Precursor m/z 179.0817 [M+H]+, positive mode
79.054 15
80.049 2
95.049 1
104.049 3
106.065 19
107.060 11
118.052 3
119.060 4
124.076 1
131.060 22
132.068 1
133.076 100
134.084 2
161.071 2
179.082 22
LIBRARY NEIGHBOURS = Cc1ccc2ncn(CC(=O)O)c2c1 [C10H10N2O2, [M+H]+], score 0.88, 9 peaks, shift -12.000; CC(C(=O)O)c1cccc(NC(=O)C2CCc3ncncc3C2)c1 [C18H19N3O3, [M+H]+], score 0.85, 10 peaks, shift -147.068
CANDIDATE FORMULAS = C9H10N2O2 (+1.1 ppm)
FORMULA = C9H10N2O2
SMILES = O=C(O)C1CCc2ncncc2C1
INSTRUMENT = Orbitrap ID-X
COLLISION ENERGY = NCE 45%
